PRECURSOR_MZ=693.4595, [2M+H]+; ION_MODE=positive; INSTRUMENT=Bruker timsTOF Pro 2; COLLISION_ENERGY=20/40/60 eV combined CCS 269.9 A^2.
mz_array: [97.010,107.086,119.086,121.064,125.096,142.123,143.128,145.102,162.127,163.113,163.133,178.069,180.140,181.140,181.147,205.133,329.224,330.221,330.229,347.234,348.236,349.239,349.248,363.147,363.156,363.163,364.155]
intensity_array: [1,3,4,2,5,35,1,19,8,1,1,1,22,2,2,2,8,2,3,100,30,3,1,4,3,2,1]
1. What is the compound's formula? C20H30N2O3
2. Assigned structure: CC(O)CC(CNC(=O)NC1CCCC2OCCC12)c1ccccc1
